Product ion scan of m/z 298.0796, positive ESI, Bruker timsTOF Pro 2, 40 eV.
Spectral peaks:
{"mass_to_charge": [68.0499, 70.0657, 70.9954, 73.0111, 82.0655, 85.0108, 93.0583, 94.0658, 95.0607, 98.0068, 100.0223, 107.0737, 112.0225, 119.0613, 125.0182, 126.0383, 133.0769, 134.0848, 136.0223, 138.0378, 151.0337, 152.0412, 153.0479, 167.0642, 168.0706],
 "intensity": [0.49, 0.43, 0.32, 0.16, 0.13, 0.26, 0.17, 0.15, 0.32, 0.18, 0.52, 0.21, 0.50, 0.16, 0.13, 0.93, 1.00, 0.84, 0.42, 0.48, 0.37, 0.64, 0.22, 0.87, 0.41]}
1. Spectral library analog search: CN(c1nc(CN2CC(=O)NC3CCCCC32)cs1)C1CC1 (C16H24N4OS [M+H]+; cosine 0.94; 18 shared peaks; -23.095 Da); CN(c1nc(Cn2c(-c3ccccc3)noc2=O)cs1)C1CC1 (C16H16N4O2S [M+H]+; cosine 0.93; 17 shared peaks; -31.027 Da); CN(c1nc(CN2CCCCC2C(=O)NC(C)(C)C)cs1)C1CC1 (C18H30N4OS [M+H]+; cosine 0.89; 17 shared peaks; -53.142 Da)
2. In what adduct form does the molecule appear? [M+H]+
3. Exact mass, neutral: 297.0718
4. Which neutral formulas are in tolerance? C13H10F3N3O2 (-0.6 ppm), C11H15N5OS2 (+1.8 ppm), C16H12FN3S (-4.3 ppm), C11H9F6N3 (+7.6 ppm); 45 CHNOPSFCl formulas within 10 ppm
5. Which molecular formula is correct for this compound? C11H15N5OS2
6. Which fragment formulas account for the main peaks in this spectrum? 167.0642 C8H11N2S+, 152.0412 C7H8N2S+, 112.0225 C5H6NS+, 100.0223 C4H6NS+, 68.0499 C4H6N+
7. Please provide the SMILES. CN(c1nc(CSc2n[nH]c(=O)n2C)cs1)C1CC1
